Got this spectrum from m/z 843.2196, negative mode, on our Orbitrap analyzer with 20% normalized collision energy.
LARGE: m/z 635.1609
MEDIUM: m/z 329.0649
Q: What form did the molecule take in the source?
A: [M+HCOO]-
Q: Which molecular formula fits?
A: C35H42O21
Q: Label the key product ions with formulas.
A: 635.1609 C29H31O16-
Q: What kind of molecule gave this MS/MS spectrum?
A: Flavonoid glycosides
Q: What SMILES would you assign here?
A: c1cc(-c2oc3cc(OC4OC(CO)C(O)C(O)C4O)cc(O)c3c(=O)c2OC2OC(COC(C)=O)C(O)C(O)C2OC2OC(C)C(O)C(O)C2O)ccc1O
